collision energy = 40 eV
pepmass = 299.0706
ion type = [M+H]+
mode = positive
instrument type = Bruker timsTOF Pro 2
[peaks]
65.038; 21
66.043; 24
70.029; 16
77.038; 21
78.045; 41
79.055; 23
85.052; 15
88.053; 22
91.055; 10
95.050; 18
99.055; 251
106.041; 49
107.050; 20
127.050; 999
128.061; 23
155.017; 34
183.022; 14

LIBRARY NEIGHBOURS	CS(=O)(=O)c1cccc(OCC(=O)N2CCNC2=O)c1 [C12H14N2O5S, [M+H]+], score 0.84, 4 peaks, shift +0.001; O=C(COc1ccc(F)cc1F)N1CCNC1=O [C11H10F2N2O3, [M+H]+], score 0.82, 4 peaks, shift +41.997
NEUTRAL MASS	298.0623
CANDIDATE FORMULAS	C12H14N2O5S (+3.3 ppm), C11H16ClFO6 (+4.6 ppm), C12H21Cl2O2P (-7.7 ppm); 62 CHNOPSFCl formulas within 10 ppm
FORMULA	C12H14N2O5S
SMILES	CS(=O)(=O)c1ccc(OCC(=O)N2CCNC2=O)cc1
NAME	1-[2-(4-methanesulfonylphenoxy)acetyl]imidazolidin-2-one
